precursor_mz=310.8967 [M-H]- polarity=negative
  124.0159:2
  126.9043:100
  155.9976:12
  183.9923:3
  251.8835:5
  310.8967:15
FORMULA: C8H6ClIO3
SMILES: COC(=O)c1cc(Cl)c(O)c(I)c1
NAME: methyl 3-chloro-4-hydroxy-5-iodobenzoate
INSTRUMENT: Orbitrap ID-X
COLLISION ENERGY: NCE 45%
